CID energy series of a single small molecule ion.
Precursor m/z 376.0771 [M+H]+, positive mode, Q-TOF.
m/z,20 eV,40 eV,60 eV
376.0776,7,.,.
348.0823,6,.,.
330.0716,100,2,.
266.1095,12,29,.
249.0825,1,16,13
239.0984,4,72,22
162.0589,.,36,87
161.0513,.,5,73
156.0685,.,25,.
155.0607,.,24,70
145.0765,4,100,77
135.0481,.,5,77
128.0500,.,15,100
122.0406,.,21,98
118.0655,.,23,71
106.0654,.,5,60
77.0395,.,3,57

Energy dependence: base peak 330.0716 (C16H13FN3O2S+) at low CE -> 128.0500 (C9H6N+) at high CE.
1. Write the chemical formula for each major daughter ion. 330.0716 C16H13FN3O2S+; 161.0513 C9H6FN2+; 145.0765 C9H9N2+; 128.0500 C9H6N+; 118.0655 C8H8N+; 106.0654 C7H8N+
2. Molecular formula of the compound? C17H14FN3O4S
3. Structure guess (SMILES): O=C(O)Cc1cccc(NS(=O)(=O)c2cnn(-c3ccccc3F)c2)c1
